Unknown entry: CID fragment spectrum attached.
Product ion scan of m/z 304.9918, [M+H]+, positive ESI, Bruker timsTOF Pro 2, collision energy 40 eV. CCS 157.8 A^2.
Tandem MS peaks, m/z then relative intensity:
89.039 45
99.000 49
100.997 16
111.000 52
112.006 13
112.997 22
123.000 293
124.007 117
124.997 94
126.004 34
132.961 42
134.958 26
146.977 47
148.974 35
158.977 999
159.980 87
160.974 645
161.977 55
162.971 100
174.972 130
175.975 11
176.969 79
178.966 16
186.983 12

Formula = C11H10Cl2N2O2S
Smiles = Cc1ccn(S(=O)(=O)c2ccc(Cl)c(C)c2Cl)n1
